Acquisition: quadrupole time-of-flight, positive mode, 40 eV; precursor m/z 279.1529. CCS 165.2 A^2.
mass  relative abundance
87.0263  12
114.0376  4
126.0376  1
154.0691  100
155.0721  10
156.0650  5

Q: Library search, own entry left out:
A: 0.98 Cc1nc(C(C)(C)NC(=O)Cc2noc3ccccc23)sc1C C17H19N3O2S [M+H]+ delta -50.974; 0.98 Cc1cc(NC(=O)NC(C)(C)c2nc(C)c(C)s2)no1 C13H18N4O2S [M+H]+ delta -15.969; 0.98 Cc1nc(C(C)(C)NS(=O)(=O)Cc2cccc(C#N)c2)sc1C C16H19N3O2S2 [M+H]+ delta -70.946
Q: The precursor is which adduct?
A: [M+H]+
Q: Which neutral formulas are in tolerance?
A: C15H22N2OS (+1.2 ppm), C20H19F (-5.2 ppm), C14H27ClOS (-5.4 ppm), C15H19FN2O2 (+9.2 ppm), C7H19ClN10 (-9.5 ppm); 18 CHNOPSFCl formulas within 10 ppm
Q: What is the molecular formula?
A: C15H22N2OS
Q: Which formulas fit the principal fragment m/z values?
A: 154.0691 C8H12NS+, 114.0376 C5H8NS+
Q: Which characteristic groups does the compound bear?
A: amide, thiazole
Q: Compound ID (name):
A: 2-(cyclopent-2-en-1-yl)-N-[2-(4,5-dimethyl-1,3-thiazol-2-yl)propan-2-yl]acetamide
Q: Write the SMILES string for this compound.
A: Cc1nc(C(C)(C)NC(=O)CC2C=CCC2)sc1C
